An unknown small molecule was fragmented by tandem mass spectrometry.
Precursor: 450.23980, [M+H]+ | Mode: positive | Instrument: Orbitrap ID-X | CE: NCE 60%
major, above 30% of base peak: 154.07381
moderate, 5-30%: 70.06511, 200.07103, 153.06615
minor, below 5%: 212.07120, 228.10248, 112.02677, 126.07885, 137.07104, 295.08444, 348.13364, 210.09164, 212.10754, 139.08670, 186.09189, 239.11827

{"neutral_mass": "449.2315", "precursor_ion": "C26H32N3O4+", "fragments": "228.10248 C14H14NO2+, 212.07120 C13H10NO2+, 200.07103 C12H10NO2+, 154.07381 C7H10N2O2+, 153.06615 C7H9N2O2+, 70.06511 C4H8N+", "diagnostic_ions": "70.06511 = pyrrolinium (proline/pyrrolidine immonium)", "formula": "C26H31N3O4", "rdbe": "13", "class": "1-benzopyrans", "groups": "lactam, benzene ring, piperazine, pyrrolidine", "smiles": "C(=C)C(C)(C)C1(CC2NC(=O)C3CCCN3C2=O)C(=O)Nc2cc3c(cc21)C=CC(C)(C)O3", "name": "Asperversiamide H"}
